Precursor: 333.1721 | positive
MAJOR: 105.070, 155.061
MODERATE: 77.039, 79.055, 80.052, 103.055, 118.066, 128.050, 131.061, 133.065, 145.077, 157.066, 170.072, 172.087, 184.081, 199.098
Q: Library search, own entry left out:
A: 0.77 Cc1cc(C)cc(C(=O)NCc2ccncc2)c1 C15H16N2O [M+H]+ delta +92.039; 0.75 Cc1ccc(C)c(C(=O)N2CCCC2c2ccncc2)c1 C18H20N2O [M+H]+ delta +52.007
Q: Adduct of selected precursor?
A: [M+H]+
Q: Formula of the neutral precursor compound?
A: C20H20N4O
Q: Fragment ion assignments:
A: 172.087 C10H10N3+; 155.061 C10H7N2+; 145.077 C9H9N2+; 133.065 C9H9O+; 131.061 C8H7N2+; 105.070 C8H9+; 103.055 C8H7+; 77.039 C6H5+
Q: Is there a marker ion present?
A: 77.039 = phenyl
Q: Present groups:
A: amide; benzene ring; pyridine; imidazole
Q: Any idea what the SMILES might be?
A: Cc1cc(C)cc(C(=O)N2CCc3nc[nH]c3C2c2cccnc2)c1
Q: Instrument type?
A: Bruker timsTOF Pro 2
Q: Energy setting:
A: 60 eV
Q: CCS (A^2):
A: 188.3
